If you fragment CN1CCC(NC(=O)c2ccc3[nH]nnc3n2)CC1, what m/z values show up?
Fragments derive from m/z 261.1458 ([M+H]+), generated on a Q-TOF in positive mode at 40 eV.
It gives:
70.0658=93 / 83.0735=33 / 91.0297=111 / 96.0815=119 / 98.0972=1000 / 118.0415=35 / 119.0253=863
Ion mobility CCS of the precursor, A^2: 163.3
